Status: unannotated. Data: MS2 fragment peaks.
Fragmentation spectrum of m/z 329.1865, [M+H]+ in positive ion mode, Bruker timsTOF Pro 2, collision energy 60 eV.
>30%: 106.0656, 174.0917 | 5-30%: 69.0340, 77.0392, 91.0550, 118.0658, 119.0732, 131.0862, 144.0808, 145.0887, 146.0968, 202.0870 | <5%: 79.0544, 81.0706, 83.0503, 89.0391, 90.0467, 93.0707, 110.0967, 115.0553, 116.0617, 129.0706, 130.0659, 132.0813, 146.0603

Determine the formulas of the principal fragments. 174.0917 C11H12NO+; 131.0862 C10H11+; 106.0656 C7H8N+. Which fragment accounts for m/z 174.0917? C11H12NO+. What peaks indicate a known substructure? 91.0550 = benzyl/tropylium, 77.0392 = phenyl. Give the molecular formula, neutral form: C19H24N2O3. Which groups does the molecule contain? amide; lactam; benzene ring. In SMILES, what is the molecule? O=C(Cc1ccc(N2CCCC2=O)cc1)N1CC2(CCOCC2)C1. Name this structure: 1-[4-(2-{7-oxa-2-azaspiro[3.5]nonan-2-yl}-2-oxoethyl)phenyl]pyrrolidin-2-one.
